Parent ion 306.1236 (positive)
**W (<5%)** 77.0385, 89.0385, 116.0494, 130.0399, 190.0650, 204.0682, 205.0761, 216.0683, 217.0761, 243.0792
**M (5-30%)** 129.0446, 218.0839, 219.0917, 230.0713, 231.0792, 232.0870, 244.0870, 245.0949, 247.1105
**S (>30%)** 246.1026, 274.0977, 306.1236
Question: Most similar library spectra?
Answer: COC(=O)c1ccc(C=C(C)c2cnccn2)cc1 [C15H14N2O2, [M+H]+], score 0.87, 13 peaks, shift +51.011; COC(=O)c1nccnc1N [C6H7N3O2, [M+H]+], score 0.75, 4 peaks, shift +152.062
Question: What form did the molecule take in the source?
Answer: [M+H]+
Question: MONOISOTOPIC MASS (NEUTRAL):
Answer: 305.1164
Question: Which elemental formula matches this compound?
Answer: C18H15N3O2
Question: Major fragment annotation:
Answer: 274.0977 C17H12N3O+, 246.1026 C16H12N3+, 244.0870 C16H10N3+
Question: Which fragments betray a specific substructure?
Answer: 77.0385 = phenyl
Question: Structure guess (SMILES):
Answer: COC(=O)c1c(-c2ccccc2)nc2n(C)c3ccccc3n12
Question: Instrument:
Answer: Orbitrap ID-X, MSn scans merged into one pseudo-MS2
Question: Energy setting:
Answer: NCE 20/40/45/60 merged
